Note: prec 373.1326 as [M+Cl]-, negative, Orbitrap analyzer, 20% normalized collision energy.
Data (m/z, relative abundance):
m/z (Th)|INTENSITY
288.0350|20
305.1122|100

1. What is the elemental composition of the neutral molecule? C20H22N2O3
2. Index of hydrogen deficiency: 11
3. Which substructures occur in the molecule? amide, lactam, benzene ring
4. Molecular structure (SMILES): Cc1ccccc1OCC(=O)NCC1CC(=O)N(c2ccccc2)C1
